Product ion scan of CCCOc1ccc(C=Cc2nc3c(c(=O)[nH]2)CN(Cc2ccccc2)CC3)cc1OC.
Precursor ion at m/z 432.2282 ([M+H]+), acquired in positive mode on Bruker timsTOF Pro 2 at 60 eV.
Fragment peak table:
91.0544 100
144.0446 9
227.0823 11
228.0896 10
255.0771 14
256.0829 10
269.0919 9
271.1080 25
